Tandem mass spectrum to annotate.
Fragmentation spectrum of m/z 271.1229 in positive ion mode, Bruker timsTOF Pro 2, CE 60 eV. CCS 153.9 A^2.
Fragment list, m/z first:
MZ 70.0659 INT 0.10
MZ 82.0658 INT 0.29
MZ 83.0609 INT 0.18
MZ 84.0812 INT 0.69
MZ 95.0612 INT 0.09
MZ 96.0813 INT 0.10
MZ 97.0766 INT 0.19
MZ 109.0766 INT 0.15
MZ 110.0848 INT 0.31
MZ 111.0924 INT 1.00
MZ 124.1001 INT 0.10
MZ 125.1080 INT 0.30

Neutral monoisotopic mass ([M+H]+): 271.1229 - 1.0073 = 270.1156 Da
Accurate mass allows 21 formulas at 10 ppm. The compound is C11H18N4O2S (+2.1 ppm, 5 rings plus double bonds).
With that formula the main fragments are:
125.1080 C7H13N2+, loss of C4H6N2O2S
111.0924 C6H11N2+, loss of C5H8N2O2S
110.0848 C6H10N2+, loss of C5H9N2O2S
109.0766 C6H9N2+, loss of C5H10N2O2S
97.0766 C5H9N2+, loss of C6H10N2O2S
96.0813 C6H10N+, loss of C5H9N3O2S
84.0812 C5H10N+, loss of C6H9N3O2S
82.0658 C5H8N+, loss of C6H11N3O2S
70.0659 C4H8N+, loss of C7H11N3O2S
Here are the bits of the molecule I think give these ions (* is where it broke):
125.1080 *C1CN(C2CC2)CCN1*
97.0766 *N1CCN(*)C(C)C1
This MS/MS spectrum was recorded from CC1CN(C2CC2)CCN1S(=O)(=O)c1ncc[nH]1, which has the formula C11H18N4O2S.
